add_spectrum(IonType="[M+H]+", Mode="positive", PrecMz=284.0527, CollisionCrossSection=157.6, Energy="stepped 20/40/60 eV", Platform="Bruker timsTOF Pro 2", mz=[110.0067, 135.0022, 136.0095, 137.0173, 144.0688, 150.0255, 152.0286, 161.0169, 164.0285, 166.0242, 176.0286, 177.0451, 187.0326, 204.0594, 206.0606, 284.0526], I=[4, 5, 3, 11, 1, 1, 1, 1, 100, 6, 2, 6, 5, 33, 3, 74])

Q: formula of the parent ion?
C11H14N3O2S2+
Fragment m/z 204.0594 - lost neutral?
CH4O2S
Predicted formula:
C11H13N3O2S2
Index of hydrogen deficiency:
7
Which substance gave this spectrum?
3-methanesulfonyl-1-{thieno[3,2-d]pyrimidin-4-yl}pyrrolidine
Structure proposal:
O=S(C)(=O)C1CCN(c2ncnc3ccsc23)C1
